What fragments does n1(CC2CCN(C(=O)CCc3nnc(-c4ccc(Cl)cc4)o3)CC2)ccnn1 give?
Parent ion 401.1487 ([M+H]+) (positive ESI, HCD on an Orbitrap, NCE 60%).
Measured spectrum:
strong (>30%): 98.0964 138.9945 164.0261
medium (5-30%): 55.0178 70.0287 96.0807 129.0101 137.0152 138.0105 139.0059 165.0215 179.0371 181.0164 193.0165 207.0322 235.0271
weak (<5%): 42.0339 44.0495 79.0541 81.0698
